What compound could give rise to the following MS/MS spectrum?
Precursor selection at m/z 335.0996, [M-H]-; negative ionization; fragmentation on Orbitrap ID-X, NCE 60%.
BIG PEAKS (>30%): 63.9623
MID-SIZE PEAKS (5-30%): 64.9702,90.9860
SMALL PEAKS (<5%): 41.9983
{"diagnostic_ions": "41.9983 = cyanate", "formula": "C12H18F2N4O3S", "name": "N-[1-(2,2-difluoroethyl)-1H-pyrazol-4-yl]-7-methyl-1,1-dioxo-1lambda6,4-thiazepane-4-carboxamide", "smiles": "CC1CCN(C(=O)Nc2cnn(CC(F)F)c2)CCS1(=O)=O"}
